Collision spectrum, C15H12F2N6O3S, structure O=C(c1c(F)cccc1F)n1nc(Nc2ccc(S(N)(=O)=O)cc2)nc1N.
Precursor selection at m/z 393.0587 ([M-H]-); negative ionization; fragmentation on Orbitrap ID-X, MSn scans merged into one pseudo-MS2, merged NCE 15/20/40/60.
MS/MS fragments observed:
peaks <- data.frame(Mz = c(393.0569, 373.0507, 296.0580, 293.0710, 241.0194, 221.0133, 218.0479, 203.0371, 196.0184, 157.0518, 151.0313, 135.0364, 131.0489, 127.0301, 117.0458, 95.0302, 77.9654, 75.0239, 66.0096, 61.9704),
  I = c(0.175, 1.000, 0.042, 0.145, 0.032, 1.000, 0.020, 0.033, 0.075, 0.098, 0.144, 0.031, 0.024, 0.025, 0.070, 0.044, 0.081, 0.029, 0.224, 0.022))
